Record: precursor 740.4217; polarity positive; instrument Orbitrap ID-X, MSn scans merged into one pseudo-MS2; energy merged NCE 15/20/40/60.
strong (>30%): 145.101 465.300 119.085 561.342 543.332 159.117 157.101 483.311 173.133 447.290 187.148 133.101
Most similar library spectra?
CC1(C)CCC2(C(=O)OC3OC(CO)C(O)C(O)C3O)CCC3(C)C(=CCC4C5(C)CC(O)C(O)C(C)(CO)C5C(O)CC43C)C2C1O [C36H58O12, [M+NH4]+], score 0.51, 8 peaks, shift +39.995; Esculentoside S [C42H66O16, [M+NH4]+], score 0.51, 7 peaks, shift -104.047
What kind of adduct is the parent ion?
[M+NH4]+
Anyone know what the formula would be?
C38H58O13
Neutral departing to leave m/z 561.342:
C6H13NO5
Putative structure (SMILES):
CC(=O)OC1C(O)CC2(C)C(CCC3(C)C2CC=C2C4C5(CCC(COC6OC(CO)C(O)C(O)C6O)(OC5=O)C4(C)O)C(O)CC23C)C1(C)C
